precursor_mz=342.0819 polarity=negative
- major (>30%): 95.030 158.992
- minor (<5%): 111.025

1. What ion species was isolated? [M-H]-
2. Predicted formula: C15H18FNO5S
3. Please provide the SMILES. CC(CS(=O)(=O)c1ccc(F)cc1)C(=O)N1CCC(C(=O)O)C1
4. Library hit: 1-[3-(4-fluorobenzenesulfonyl)-2-methylpropanoyl]pyrrolidine-3-carboxylic acid
5. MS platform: Bruker timsTOF Pro 2
6. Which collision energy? 40 eV
7. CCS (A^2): 170.9
